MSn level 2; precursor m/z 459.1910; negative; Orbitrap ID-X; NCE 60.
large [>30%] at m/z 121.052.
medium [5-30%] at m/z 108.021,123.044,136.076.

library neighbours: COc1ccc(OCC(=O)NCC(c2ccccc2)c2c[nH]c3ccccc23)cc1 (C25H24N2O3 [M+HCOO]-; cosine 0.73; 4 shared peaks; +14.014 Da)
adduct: [M+HCOO]-
neutral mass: 414.1943
formula: C26H26N2O3
fragments: 136.076 C8H10NO-; 123.044 C7H7O2-; 108.021 C6H4O2-
rdbe: 15
smiles: COc1ccc(OCC(=O)N(C)C(c2ccc(C)cc2)c2c[nH]c3ccccc23)cc1
